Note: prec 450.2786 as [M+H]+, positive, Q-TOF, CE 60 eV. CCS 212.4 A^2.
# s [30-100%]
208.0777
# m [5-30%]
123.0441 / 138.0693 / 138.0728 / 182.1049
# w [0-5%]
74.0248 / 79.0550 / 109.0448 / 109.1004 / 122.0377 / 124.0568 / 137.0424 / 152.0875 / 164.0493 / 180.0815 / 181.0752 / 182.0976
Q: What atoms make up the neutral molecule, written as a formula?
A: C24H36FN3O4
Q: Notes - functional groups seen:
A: amide, aniline nitrogen, carbamate, benzene ring, morpholine, aryl fluoride
Q: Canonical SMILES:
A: CC(C)(C)OC(=O)NCC1CCC(CNC(=O)c2ccc(N3CCOCC3)c(F)c2)CC1
Q: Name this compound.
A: tert-butyl N-{[(1r,4r)-4-({[3-fluoro-4-(morpholin-4-yl)phenyl]formamido}methyl)cyclohexyl]methyl}carbamate
